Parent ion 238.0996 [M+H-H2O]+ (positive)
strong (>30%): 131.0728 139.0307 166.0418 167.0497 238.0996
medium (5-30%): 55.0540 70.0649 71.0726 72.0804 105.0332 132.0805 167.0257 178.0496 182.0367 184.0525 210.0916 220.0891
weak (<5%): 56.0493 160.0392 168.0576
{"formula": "C13H18ClNO2", "class": "Organoheterocyclic compounds / Oxazinanes", "smiles": "CC1NC(C)(C)COC1(O)c1cccc(Cl)c1", "name": "Radafaxine", "instrument": "Orbitrap ID-X", "collision_energy": "NCE 30%"}
